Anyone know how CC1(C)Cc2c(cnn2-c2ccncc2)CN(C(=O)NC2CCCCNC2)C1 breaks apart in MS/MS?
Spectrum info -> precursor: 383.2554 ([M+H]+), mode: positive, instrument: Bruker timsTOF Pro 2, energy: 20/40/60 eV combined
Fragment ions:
High: 383.256,243.161,141.103,172.088,98.096. Mid: 157.064,145.076,170.072.
